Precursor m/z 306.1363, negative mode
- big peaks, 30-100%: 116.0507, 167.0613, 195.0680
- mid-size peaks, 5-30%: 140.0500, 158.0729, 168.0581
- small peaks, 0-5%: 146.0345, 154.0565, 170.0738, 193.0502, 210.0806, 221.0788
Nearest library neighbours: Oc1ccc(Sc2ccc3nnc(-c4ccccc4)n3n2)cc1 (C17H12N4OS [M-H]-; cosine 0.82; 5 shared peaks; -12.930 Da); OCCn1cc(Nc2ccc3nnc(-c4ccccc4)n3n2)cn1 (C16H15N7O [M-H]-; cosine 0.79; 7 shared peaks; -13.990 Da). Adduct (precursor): [M-H]-. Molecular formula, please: C17H17N5O. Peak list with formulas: 195.0680 C11H7N4-; 193.0502 C11H5N4-. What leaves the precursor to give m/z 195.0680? C6H9NO. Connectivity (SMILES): c1ccc(-c2nnc3ccc(NC4CC5CCC4O5)nn23)cc1. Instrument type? Bruker timsTOF Pro 2. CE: 60 eV. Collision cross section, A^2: 171.6.
